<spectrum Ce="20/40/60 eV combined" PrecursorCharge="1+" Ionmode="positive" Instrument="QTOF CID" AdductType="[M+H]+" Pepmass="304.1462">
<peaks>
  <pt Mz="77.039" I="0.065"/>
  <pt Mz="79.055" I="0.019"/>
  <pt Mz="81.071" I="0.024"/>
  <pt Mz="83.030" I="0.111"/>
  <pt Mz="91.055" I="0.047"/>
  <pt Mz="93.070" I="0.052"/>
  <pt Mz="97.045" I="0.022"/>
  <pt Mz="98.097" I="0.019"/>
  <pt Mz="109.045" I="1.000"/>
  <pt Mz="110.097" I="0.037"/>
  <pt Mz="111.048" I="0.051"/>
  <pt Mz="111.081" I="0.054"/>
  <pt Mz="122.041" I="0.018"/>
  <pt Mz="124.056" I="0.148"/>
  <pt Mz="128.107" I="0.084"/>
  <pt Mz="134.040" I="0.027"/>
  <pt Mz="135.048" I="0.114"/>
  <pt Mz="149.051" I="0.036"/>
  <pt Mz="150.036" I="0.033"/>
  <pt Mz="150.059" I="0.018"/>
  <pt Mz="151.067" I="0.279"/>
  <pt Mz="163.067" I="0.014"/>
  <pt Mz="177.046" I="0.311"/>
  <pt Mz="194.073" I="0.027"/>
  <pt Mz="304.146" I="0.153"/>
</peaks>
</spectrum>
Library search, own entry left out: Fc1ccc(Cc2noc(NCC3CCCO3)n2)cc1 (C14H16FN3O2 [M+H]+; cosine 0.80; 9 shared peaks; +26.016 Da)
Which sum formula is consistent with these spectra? C16H18FN3O2
Composition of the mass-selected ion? C16H19FN3O2+
Annotate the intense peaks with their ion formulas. 177.046 C9H6FN2O+, 151.067 C8H8FN2+, 109.045 C7H6F+
Can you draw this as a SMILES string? Fc1ccc(Cc2noc(NC3CCOC3C3CC3)n2)cc1
